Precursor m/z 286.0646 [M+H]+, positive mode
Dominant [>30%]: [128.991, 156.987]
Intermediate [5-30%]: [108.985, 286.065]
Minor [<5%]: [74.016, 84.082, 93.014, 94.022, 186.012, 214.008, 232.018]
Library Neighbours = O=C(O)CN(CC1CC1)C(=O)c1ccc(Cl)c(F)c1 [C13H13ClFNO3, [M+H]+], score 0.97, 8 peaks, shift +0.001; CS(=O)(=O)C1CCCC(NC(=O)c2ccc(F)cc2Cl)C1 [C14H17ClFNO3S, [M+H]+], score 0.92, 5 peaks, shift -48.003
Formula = C13H13ClFNO3
Fragments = 156.987 C7H3ClFO+; 128.991 C6H3ClF+
Smiles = O=C(O)CN(CC1CC1)C(=O)c1ccc(F)c(Cl)c1
Instrument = Bruker timsTOF Pro 2
Collision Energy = 20/40/60 eV combined
Ccs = 161.2
